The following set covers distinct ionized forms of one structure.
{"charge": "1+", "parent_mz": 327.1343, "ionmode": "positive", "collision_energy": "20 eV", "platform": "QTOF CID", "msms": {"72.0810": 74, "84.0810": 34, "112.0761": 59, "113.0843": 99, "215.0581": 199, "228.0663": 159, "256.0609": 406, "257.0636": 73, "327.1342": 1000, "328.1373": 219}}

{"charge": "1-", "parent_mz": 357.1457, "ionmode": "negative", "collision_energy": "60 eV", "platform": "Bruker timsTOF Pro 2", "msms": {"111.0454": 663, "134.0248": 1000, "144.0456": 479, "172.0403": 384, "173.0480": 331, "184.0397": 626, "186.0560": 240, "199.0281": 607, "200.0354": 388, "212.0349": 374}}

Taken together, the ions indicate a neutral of 358.1532 from 327.1343 as [M+H-CH3OH]+, 358.1530 from 357.1457 as [M-H]-.
{"formula": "C19H22N2O5", "fragments": "from the [M+H-CH3OH]+ precursor, 256.0609 C14H10NO4+; 228.0663 C13H10NO3+; 113.0843 C6H11NO+; 112.0761 C6H10NO+; 72.0810 C4H10N+", "smiles": "COCc1ccc(C(=O)Nc2cccc(OCC(=O)N3CCCC3)c2)o1"}
